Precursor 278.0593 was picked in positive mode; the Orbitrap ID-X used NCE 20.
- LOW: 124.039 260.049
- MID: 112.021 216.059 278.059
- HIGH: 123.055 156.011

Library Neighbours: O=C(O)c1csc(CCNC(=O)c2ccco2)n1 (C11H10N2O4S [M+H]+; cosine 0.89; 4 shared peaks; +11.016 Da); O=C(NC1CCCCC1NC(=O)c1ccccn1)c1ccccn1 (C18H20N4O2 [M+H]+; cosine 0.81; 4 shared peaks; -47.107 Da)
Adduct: [M+H]+
Candidate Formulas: C12H11N3O3S (-0.3 ppm), C10H13F2N3S2 (+0.5 ppm), C10H13FNO5P (+1.8 ppm), C9H12FN3O4S (-4.4 ppm); 23 CHNOPSFCl formulas within 5 ppm
Formula: C12H11N3O3S
Precursor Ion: C12H12N3O3S+
Fragments: 260.049 C12H10N3O2S+, 216.059 C11H10N3S+, 156.011 C6H6NO2S+, 123.055 C6H7N2O+, 112.021 C5H6NS+
Rdbe: 9
Groups: carboxylic acid, amide, pyridine, thiazole
Smiles: O=C(NCCc1nc(C(=O)O)cs1)c1ccccn1
